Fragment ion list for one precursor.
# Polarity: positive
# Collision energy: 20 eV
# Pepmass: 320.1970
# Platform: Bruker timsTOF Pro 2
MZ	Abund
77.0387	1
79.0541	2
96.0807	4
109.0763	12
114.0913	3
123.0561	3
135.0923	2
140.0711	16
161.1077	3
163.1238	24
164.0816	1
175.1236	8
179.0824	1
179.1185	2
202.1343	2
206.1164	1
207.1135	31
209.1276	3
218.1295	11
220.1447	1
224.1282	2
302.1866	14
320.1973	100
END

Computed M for [M+H]+: 320.1970 - 1.0073 = 319.1897
The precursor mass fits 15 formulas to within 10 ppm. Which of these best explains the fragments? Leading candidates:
C17H25N3O3 +0.4 ppm, 100%
C10H25N9OS -1.7 ppm, 80%
C15H30NO4P -4.8 ppm, 73%
C10H22FN9O2 +5.2 ppm, 97%
C13H21N9O +8.8 ppm, 89%
The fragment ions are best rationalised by C17H25N3O3 (delta +0.4 ppm, RDBE 7).
Top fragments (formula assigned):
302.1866 C17H24N3O2+, loss of water (H2O)
207.1135 C11H15N2O2+, loss of C6H11NO
163.1238 C10H15N2+, loss of C7H11NO3
140.0711 C7H10NO2+, loss of C10H16N2O
109.0763 C6H9N2+, loss of C11H17NO3
Bond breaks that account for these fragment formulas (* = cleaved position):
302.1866 *C1(C2CC2)CN(C(=O)C2CCCOC2c2cnn(CC)c2)C1
207.1135 *C(=O)C1CCCOC1c1cnn(CC)c1
140.0711 *C(=O)N1CC(O)(C2CC2)C1
109.0763 *C(*)c1cnn(CC)c1
ID: O1CCCC(C(=O)N2CC(O)(C3CC3)C2)C1c1cnn(CC)c1  FORMULA: C17H25N3O3
